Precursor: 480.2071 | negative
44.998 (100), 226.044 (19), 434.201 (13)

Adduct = [M+HCOO]-
Formula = C24H29N5OS
Precursor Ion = C25H30N5O3S-
Fragments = 434.201 C24H28N5OS-; 226.044 C12H8N3S-
Smiles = C1CN(C)CCC1NC(=O)C1CCN(c2nc3ccc(-c4ccccc4)nc3s2)CC1
Name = N-(1-METHYLPIPERIDIN-4-YL)-1-{5-PHENYL-[1,3]THIAZOLO[5,4-B]PYRIDIN-2-YL}PIPERIDINE-4-CARBOXAMIDE
Instrument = Orbitrap ID-X
Collision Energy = merged NCE 15/20/60
